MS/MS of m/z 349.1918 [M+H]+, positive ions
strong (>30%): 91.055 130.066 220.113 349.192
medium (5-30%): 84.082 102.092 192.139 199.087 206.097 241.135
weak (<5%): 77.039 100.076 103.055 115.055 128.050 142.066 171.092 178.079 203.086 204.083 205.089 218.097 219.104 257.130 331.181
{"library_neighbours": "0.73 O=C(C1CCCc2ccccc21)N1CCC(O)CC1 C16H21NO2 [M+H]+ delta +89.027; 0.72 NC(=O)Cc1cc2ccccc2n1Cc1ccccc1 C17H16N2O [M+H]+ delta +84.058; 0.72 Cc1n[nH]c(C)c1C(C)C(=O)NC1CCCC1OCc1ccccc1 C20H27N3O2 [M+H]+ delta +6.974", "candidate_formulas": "C19H25FN2O3 (-1.1 ppm), C22H24N2O2 (+2.1 ppm), C17H30FO4P (-5.9 ppm); 41 CHNOPSFCl formulas within 10 ppm", "formula": "C22H24N2O2", "smiles": "O=C(Cc1c[nH]c2ccccc12)N1CCC(OCc2ccccc2)CC1", "instrument": "Bruker timsTOF Pro 2", "collision_energy": "20/40/60 eV combined", "ccs": "188.7"}
